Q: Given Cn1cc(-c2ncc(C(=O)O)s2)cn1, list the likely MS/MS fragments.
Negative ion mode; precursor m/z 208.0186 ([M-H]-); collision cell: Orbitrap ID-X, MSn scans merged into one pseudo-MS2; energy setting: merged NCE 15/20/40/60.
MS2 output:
+++ (>30%): [56.9801	164.0281 [C7H6N3S-]]
++ (5-30%): [121.9942	137.0176]
